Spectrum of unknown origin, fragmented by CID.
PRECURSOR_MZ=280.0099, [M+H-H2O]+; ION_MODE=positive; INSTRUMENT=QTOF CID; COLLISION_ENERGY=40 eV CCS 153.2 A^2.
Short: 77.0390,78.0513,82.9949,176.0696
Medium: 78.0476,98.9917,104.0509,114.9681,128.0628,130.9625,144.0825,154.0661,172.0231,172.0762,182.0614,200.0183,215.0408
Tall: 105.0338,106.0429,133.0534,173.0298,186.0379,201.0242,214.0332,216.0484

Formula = C12H11NO4S2
Smiles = Cc1cccc(NS(=O)(=O)c2ccsc2)c1C(=O)O
